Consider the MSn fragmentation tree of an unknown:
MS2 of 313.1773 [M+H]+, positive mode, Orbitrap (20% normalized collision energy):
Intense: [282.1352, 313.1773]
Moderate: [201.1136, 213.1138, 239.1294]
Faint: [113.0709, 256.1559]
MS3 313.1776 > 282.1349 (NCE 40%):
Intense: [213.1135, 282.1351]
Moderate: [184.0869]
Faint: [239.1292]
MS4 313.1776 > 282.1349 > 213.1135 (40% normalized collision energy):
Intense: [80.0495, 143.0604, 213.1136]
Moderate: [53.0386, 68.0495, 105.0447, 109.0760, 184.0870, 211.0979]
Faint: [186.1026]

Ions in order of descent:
C16H21N6O+ -(CH5N)-> C15H16N5O+ -(C3H3NO)-> C12H13N4+
Best-fit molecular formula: C16H20N6O. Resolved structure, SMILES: CNC(=O)NC1CN(c2nc(-c3ccncc3)nc(C)c2C)C1. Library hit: 1-{1-[5,6-dimethyl-2-(pyridin-4-yl)pyrimidin-4-yl]azetidin-3-yl}-3-methylurea.
